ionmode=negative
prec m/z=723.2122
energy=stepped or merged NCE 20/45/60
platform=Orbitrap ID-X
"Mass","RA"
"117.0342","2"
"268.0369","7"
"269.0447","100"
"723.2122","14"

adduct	[M-H]-
neutral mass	724.2215
formula	C33H40O18
precursor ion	C33H39O18-
rdbe	14
smiles	CC1OC(OCC2OC(Oc3cc(O)c4c(=O)cc(-c5ccc(O)cc5)oc4c3)C(OC3OC(C)C(O)C(O)C3O)C(O)C2O)C(O)C(O)C1O
name	Ligustroflavone
main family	Oleaceae
